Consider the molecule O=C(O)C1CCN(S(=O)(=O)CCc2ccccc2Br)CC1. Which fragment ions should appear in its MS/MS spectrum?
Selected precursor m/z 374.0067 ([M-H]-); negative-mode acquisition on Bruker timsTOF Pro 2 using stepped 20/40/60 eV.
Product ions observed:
faint: 64.9715 [HO2S-]
moderate: 148.0435 [C5H10NO2S-] 78.9185 [Br-]
intense: 128.0716 [C6H10NO2-] 374.0068 [C14H17BrNO4S-]
Collision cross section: 174.5
